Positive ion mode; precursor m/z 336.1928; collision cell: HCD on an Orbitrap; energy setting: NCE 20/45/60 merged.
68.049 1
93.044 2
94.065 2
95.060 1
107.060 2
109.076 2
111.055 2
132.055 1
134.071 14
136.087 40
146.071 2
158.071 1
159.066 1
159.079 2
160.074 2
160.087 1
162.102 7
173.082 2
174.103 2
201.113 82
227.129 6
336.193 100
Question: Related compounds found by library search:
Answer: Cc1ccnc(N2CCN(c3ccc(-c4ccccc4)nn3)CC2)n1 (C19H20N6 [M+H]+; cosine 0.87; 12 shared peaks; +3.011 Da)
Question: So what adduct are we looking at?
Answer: [M+H]+
Question: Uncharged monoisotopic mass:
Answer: 335.1858
Question: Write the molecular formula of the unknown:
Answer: C18H21N7
Question: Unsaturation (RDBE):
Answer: 12
Question: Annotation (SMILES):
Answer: Cc1ccnc(N2CCN(c3nccn4nc(C5CC5)cc34)CC2)n1
